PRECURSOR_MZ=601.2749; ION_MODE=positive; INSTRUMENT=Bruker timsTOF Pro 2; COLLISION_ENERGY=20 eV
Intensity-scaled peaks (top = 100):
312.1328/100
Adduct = [2M+Na]+
Formula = C15H19N3O3
Rdbe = 8
